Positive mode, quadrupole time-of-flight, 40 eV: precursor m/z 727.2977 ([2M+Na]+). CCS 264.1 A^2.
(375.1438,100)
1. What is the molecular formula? C19H20N4O3
2. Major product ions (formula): 375.1438 C19H20N4NaO3+
